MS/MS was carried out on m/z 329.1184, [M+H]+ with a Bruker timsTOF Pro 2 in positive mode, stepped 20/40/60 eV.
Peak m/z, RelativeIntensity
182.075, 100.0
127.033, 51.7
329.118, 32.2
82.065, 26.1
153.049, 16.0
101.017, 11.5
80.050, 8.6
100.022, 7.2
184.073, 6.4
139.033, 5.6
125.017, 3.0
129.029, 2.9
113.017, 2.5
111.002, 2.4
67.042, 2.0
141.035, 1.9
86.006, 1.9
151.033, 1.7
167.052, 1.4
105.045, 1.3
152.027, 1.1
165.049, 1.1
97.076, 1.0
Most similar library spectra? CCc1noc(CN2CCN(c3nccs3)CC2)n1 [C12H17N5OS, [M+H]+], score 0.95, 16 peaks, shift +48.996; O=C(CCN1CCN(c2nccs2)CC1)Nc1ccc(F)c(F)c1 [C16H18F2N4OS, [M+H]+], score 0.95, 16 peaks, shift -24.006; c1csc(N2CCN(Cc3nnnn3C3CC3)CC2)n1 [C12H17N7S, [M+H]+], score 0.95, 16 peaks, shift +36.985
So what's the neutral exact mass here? 328.1106
Formulas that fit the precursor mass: C10H19F2N4O4P (-0.2 ppm), C15H16N6OS (+1.5 ppm), C17H22F2S2 (-6.0 ppm), C10H22FN4O3PS (-7.0 ppm); 65 CHNOPSFCl formulas within 10 ppm
What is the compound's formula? C15H16N6OS
Can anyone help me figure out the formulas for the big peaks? 182.075 C8H12N3S+, 153.049 C7H9N2S+, 127.033 C5H7N2S+, 101.017 C3H5N2S+, 82.065 C5H8N+
Substructures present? tertiary amine; pyridine; piperazine; thiazole
Top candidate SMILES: c1cncc(-c2noc(CN3CCN(c4nccs4)CC3)n2)c1
Chemical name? 1-{[3-(pyridin-3-yl)-1,2,4-oxadiazol-5-yl]methyl}-4-(1,3-thiazol-2-yl)piperazine
